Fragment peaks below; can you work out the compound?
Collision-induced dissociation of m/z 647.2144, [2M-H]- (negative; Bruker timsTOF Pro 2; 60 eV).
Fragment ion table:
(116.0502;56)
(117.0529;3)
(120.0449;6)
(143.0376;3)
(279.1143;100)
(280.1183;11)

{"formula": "C18H16N2O4", "name": "2-[(1H-indol-2-yl)formamido]-2-(4-methoxyphenyl)acetic acid", "smiles": "COc1ccc(C(NC(=O)c2cc3ccccc3[nH]2)C(=O)O)cc1"}
